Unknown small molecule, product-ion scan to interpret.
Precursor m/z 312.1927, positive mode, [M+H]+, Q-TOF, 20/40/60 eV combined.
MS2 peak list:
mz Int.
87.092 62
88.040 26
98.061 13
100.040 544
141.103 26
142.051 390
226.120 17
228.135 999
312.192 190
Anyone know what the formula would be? C15H25N3O4. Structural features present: amide, carbamate, piperazine. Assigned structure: CC(C)(C)C(=O)N1CCN(C(=O)CCN2CCOC2=O)CC1.
